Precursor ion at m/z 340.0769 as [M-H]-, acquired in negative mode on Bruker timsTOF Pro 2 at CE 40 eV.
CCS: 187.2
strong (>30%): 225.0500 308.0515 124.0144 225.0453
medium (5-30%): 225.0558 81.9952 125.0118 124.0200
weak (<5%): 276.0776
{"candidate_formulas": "C9H17ClFN7O2S (+1.4 ppm), C17H15N3O3S (+2.2 ppm), C12H21FNO5PS (-6.0 ppm); 85 CHNOPSFCl formulas within 10 ppm", "formula": "C17H15N3O3S", "precursor_ion": "C17H14N3O3S-", "fragments": "308.0515 C16H10N3O2S-, 225.0500 C13H9N2S-", "smiles": "COC(=O)NCC(=O)Nc1nc(-c2ccc3ccccc3c2)cs1"}
